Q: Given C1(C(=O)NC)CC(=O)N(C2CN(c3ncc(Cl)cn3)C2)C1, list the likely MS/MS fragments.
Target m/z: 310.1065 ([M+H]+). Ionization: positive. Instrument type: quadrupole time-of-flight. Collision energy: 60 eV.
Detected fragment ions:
M/Z|height|Ion
85.9796|16|
107.0485|14|C7H7O+
112.9906|99|C4H2ClN2+
115.0064|31|C4H4ClN2+
141.0224|11|C6H6ClN2+
142.0174|94|C5H5ClN3+
167.0258|11|
168.0332|100|C7H7ClN3+
Ion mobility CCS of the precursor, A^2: 162.4
